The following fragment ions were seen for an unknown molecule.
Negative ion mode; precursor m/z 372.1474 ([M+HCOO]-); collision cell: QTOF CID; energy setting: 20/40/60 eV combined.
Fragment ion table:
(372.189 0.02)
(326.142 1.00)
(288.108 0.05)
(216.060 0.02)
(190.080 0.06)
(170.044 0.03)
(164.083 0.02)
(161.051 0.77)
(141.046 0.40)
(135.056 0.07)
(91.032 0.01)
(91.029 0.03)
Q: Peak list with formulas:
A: 326.142 C17H17FN5O-; 190.080 C10H9FN3-; 161.051 C9H6FN2-; 141.046 C9H5N2-; 135.056 C7H7N2O-
Q: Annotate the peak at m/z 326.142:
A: C17H17FN5O-
Q: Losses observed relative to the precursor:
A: CH2O2 (formic acid from the adduct) to 326.142
Q: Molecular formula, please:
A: C17H18FN5O
Q: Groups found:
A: urea; benzene ring; imidazole; aryl fluoride
Q: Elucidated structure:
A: c1(CNC(=O)NCc2ccn(C)c2)ccc(-n2ccnc2)c(F)c1
